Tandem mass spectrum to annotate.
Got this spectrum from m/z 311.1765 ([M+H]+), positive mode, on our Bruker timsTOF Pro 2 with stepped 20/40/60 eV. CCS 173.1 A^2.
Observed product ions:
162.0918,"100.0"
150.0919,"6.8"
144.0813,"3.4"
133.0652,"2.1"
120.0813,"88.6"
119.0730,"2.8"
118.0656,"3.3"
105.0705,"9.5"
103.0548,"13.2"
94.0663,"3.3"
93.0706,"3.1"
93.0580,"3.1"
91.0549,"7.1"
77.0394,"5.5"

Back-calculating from [M+H]+, 311.1765 - 1.0073 yields a neutral mass of 310.1692 Da.
Entry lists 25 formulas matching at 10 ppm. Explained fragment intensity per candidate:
C16H23FN2O3 -0.2 ppm, 98%
C12H22N8S +1.3 ppm, 53%
C19H22N2O2 +3.5 ppm, 97%
C16H26N2O2S -7.3 ppm, 97%
C12H19FN8O +8.5 ppm, 98%
Parsimony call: C19H22N2O2 (+3.5 ppm, RDBE 10) beats C16H23FN2O3, which covers the fragments equally but needs more heteroatom kinds.
Peak-by-peak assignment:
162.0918 C10H12NO+, loss of C9H11NO
120.0813 C8H10N+, loss of C11H13NO2
105.0705 C8H9+, loss of C11H14N2O2
103.0548 C8H7+, loss of C11H16N2O2
91.0549 C7H7+, loss of C12H16N2O2; benzyl/tropylium
Rough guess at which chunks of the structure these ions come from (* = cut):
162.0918 *C(C)c1cccc(NC(C)=O)c1
105.0705 *CCc1ccccc1
103.0548 *CCc1ccccc1
91.0549 *Cc1ccccc1
Answer: C19H22N2O2, CC(=O)Nc1cccc(C(C)NC(=O)CCc2ccccc2)c1
